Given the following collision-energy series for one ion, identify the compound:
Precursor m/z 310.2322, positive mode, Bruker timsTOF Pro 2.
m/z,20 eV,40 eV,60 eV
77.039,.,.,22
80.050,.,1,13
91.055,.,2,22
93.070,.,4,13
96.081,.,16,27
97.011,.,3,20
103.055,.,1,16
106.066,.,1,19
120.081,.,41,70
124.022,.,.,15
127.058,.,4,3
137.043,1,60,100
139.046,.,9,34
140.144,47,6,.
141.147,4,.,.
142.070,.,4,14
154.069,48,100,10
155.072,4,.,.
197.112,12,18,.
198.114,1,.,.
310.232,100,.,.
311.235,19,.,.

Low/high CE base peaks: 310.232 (C17H32N3S+) / 137.043 (C8H9S+).
Question: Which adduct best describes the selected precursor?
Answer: [M+H]+
Question: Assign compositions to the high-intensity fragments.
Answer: 197.112 C10H17N2S+, 154.069 C8H12NS+, 142.070 C7H12NS+, 140.144 C9H18N+, 139.046 C7H9NS+, 137.043 C8H9S+, 124.022 C6H6NS+, 120.081 C8H10N+
Question: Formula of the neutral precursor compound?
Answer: C17H31N3S
Question: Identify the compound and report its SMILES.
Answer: CC(C)(C)c1ncc(CNC2CC(C)(C)NC(C)(C)C2)s1
Question: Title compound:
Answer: N-[(2-tert-butyl-1,3-thiazol-5-yl)methyl]-2,2,6,6-tetramethylpiperidin-4-amine
